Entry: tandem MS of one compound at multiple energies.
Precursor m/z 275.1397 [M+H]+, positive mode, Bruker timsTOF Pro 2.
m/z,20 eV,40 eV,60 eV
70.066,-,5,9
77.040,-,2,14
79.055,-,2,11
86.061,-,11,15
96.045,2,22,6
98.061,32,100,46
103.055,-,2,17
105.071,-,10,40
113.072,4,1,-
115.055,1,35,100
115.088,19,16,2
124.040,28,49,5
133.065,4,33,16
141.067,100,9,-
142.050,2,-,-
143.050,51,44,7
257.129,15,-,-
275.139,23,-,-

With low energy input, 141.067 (C6H9N2O2+) is the prominent product ion; with high energy input, 115.055 (C9H7+) is.
Formula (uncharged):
C15H18N2O3
Resolved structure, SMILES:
NC(=O)C1CCN(C(=O)C2(O)Cc3ccccc3C2)C1
